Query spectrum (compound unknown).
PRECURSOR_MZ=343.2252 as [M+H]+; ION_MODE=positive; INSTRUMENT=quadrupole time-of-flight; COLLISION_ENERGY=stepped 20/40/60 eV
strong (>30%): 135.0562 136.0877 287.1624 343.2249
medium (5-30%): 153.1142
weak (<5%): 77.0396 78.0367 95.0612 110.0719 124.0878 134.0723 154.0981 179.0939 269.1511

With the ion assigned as [M+H]+, the free molecule has mass 343.2252 - 1.0073 = 342.2179.
Tolerance 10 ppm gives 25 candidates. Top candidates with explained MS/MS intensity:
C16H31N4O2P -1.6 ppm, 99%
C17H31ClN4O -2.1 ppm, 77%
C18H26N6O +3.3 ppm, 99%
C17H30N2O5 +7.2 ppm, 79%
Candidate C18H26N6O preferred (+3.3 ppm, RDBE 9); candidates such as C16H31N4O2P achieve the same coverage only with more heteroatom kinds.
Main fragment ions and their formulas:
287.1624 C14H19N6O+, loss of butene (C4H8)
153.1142 C7H13N4+, loss of C11H14N2O
136.0877 C7H10N3+, loss of C11H17N3O
135.0562 C7H7N2O+, loss of C11H20N4
Candidate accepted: C1C(NC(=O)c2cc(C3CC3)n(C(C)(C)C)n2)CCc2nnc(C)n21, C18H26N6O.
